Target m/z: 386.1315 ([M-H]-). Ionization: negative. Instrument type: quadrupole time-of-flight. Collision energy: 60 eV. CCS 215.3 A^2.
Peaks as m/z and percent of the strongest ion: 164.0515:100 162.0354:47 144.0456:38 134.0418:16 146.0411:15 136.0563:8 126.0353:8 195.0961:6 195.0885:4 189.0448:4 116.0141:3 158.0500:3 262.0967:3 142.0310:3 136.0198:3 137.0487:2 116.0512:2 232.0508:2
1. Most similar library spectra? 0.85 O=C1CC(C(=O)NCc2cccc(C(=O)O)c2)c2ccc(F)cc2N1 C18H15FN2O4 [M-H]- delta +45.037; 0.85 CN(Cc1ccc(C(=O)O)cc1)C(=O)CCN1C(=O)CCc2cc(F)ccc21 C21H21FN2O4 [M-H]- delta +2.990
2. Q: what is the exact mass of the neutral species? 387.1394
3. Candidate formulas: C20H19F2N3O3 (-1.7 ppm), C11H27ClN7O2PS (+3.8 ppm), C13H22ClN9OS (+8.1 ppm), C13H22N7O5P (-8.3 ppm), C15H25F3NO5P (-9.0 ppm); 112 CHNOPSFCl formulas within 10 ppm
4. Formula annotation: C20H19F2N3O3
5. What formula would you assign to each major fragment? 164.0515 C9H7FNO-, 146.0411 C9H5FN-, 144.0456 C9H6NO-, 136.0563 C8H7FN-, 126.0353 C9H4N-, 116.0141 C7H2NO-
6. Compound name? 7-fluoro-N-[3-fluoro-5-(morpholin-4-yl)phenyl]-2-oxo-1,2,3,4-tetrahydroquinoline-6-carboxamide
7. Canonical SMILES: O=C1CCc2cc(C(=O)Nc3cc(F)cc(N4CCOCC4)c3)c(F)cc2N1
